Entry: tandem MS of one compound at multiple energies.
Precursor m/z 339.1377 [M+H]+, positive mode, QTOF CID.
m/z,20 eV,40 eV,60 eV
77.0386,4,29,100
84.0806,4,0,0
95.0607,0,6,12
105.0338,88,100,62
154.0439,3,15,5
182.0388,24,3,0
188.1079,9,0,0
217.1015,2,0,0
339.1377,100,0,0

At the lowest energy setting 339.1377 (C16H23N2O4S+) is the base peak; at the highest, 77.0386 (C6H5+) is.
{"fragments": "105.0338 C7H5O+, 95.0607 C5H7N2+, 77.0386 C6H5+", "formula": "C16H22N2O4S", "smiles": "CCS(=O)(=O)CC(=O)NC1CCN(C(=O)c2ccccc2)CC1"}
